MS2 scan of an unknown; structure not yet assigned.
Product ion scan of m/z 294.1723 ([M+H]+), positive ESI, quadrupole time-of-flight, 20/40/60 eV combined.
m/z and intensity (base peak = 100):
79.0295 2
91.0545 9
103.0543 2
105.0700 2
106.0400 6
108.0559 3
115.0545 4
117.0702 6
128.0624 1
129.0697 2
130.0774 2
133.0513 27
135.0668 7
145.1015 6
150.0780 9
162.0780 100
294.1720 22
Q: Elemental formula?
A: C17H19N5
Q: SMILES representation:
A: Cn1cnc2c(NCCC3(c4ccccc4)CC3)ncnc21
